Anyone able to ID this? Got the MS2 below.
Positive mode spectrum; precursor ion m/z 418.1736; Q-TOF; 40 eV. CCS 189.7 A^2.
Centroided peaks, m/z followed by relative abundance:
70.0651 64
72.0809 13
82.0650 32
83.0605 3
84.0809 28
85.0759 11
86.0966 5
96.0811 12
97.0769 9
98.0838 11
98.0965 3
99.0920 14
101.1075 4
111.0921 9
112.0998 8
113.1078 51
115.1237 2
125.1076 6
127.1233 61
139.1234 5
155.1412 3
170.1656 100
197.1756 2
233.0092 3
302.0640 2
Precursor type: [M+H]+. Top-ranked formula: C17H23ClF3N7. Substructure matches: tertiary amine, benzene ring, trifluoromethyl, aryl chloride. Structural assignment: Clc1ccc(-n2nnnc2CN2CCN(C)CCN(C)CC2)c(C(F)(F)F)c1. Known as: 1-({1-[4-chloro-2-(trifluoromethyl)phenyl]-1H-1,2,3,4-tetrazol-5-yl}methyl)-4,7-dimethyl-1,4,7-triazonane.
